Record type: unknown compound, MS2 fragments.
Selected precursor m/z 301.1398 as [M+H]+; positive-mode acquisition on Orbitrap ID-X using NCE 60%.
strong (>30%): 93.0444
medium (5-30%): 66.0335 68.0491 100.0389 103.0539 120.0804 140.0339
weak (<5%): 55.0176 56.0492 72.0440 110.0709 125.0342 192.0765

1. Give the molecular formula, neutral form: C14H16N6O2
2. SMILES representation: O=C(CCC(=O)NN=Cc1ccc[nH]1)NN=Cc1ccc[nH]1
